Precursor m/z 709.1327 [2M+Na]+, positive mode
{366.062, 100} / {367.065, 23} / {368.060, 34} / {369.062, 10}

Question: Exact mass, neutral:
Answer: 343.0724
Question: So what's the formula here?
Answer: C17H14ClN3O3
Question: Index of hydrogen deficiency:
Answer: 12
Question: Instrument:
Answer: Bruker timsTOF Pro 2
Question: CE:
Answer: 40 eV
Question: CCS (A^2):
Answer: 240.3
